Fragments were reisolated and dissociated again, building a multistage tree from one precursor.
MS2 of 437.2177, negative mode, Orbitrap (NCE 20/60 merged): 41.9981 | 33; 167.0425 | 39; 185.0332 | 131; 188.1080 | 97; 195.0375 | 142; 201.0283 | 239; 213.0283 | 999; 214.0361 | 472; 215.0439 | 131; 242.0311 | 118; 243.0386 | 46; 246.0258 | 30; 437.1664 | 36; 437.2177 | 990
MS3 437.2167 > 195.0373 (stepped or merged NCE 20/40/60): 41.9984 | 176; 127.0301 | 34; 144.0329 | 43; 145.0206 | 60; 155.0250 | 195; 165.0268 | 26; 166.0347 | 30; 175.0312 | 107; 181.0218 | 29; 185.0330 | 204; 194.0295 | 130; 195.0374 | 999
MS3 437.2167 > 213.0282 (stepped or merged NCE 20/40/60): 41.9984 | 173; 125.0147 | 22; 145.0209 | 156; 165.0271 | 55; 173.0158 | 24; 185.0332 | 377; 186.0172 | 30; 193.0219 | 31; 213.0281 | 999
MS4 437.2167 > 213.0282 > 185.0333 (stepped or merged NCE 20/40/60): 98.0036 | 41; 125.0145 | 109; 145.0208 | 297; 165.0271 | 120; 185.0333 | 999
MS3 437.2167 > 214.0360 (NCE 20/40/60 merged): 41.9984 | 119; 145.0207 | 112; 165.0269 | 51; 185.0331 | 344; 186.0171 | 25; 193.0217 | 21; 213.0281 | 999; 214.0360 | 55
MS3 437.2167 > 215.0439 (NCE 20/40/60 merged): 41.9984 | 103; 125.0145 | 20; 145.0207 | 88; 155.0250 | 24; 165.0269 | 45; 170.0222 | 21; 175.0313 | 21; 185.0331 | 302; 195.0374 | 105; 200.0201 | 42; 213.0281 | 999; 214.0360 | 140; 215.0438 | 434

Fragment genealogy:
C22H28F3N4O2- -(C13H23FN2O)-> C9H5F2N2O-
C22H28F3N4O2- -(C13H24N2O)-> C9H4F3N2O- -(CO)-> C8H4F3N2-
C22H28F3N4O2- -(C13H23N2O)-> C9H5F3N2O-
C22H28F3N4O2- -(C13H22N2O)-> C9H6F3N2O-
1. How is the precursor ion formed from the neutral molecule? [M-H]-
2. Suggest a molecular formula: C22H29F3N4O2
3. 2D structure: CC(C(=O)N1CC(=O)Nc2cc(C(F)(F)F)ccc21)N1CCCC2(CCN(C)CC2)C1
